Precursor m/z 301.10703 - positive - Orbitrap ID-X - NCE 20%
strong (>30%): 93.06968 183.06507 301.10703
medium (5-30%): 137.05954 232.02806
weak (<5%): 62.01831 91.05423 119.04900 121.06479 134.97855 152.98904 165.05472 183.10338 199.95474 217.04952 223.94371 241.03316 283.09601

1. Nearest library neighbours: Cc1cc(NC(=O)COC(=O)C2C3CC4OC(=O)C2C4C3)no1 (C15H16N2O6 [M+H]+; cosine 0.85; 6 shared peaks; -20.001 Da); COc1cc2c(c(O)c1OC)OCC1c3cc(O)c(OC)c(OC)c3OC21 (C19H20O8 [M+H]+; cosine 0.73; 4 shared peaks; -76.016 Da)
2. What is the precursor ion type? [M+H]+
3. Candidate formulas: C17H16O5 (-0.1 ppm), C14H17FO6 (-3.9 ppm), C12H25ClO2S2 (+4.3 ppm); 24 CHNOPSFCl formulas within 5 ppm
4. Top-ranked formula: C17H16O5
5. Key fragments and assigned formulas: 183.06507 C9H11O4+; 137.05954 C8H9O2+; 93.06968 C7H9+
6. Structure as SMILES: O=C(COC(=O)C1C2CC3OC(=O)C1C3C2)c1ccccc1
